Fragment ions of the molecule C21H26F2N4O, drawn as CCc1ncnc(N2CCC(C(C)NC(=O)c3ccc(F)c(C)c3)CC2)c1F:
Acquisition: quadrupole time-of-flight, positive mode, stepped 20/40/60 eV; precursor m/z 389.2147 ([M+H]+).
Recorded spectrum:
abundant (>30%):
389.2167 137.0403
less abundant (5-30%):
154.0775 109.0452 168.0936 236.1563
low abundance (<5%):
126.0592 180.0934 142.0779 83.0297 125.0514
CCS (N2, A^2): 195.3
